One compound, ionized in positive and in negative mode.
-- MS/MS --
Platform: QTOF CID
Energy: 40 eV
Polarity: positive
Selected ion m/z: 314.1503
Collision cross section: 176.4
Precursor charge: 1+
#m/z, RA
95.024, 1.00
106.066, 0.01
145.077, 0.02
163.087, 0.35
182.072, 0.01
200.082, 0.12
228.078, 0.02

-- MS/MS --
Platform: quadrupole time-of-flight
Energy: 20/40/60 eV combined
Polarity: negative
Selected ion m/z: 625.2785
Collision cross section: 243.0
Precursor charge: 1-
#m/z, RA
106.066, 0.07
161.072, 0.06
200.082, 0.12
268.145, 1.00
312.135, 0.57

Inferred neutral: 313.1430 from 314.1503 as [M+H]+; 313.1429 from 625.2785 as [2M-H]-
{"formula": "C17H19N3O3", "fragments": "from the [2M-H]- precursor, 312.135 C17H18N3O3-; 268.145 C16H18N3O-; 200.082 C11H10N3O-; 161.072 C9H9N2O-; 106.066 C7H8N-", "smiles": "n1c(C(=O)Nc2cccc(CC(=O)O)c2)ccn1C1CCCC1"}
